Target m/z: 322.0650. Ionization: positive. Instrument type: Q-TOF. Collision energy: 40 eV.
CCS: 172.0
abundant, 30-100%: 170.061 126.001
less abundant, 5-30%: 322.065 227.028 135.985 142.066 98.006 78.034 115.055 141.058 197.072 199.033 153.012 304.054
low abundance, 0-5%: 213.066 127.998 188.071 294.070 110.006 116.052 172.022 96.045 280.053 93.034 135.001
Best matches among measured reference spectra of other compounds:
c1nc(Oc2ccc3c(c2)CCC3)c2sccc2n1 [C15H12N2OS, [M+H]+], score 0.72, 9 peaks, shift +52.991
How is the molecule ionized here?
[M+H]+
Composition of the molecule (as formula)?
C17H11N3O2S
Which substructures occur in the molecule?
benzene ring, pyridine, thiophene, pyrimidine
Annotation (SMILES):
c1ccc(Oc2cccc(Oc3ncnc4ccsc34)c2)nc1
